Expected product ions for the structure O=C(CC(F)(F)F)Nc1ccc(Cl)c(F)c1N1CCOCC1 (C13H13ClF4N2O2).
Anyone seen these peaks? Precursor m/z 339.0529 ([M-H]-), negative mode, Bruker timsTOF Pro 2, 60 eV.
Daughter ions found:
168.997 -- 100 <C7H3ClFN2->
185.977 -- 90
209.011 -- 32
167.002 -- 28 <C7H4ClN2O->
196.993 -- 22 <C8H3ClFN2O->
191.001 -- 13 <C9H4ClN2O->
162.023 -- 9 <C8H3FN2O->
209.017 -- 9
183.013 -- 9 <C8H5ClFN2->
143.026 -- 9
190.017 -- 8
